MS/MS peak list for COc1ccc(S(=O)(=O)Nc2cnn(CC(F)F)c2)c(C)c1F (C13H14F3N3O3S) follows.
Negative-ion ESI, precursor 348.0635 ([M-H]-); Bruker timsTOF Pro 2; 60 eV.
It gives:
150.0363:100 124.0335:83 139.0568:56[C8H8FO-] 119.0509:42 216.0642:32 140.0280:25 104.0268:20 89.0406:16 91.0561:12 169.0466:11 203.0199:8[C8H8FO3S-] 102.0353:6
Ion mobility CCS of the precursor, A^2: 173.2
